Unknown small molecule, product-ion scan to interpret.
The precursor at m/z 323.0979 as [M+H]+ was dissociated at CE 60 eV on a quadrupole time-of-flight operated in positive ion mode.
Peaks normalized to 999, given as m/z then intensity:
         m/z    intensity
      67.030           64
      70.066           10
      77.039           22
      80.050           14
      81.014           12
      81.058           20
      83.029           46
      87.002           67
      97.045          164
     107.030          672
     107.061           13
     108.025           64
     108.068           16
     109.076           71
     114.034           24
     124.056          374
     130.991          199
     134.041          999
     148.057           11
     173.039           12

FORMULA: C14H15FN4O2S
SMILES: c1c(S(=O)(=O)NC(C#N)c2ccccc2F)ncn1C(C)C
